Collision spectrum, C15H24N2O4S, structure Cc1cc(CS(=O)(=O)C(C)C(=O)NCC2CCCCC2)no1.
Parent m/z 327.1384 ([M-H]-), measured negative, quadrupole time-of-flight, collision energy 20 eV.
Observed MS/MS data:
mz	intensity
109.055	0.10
122.060	0.07
124.077	0.27
150.054	0.05
168.139	0.29
205.135	1.00
221.167	0.81
231.091	0.08
231.097	0.19
232.101	0.85
245.166	0.11
263.175	0.29
327.139	0.27
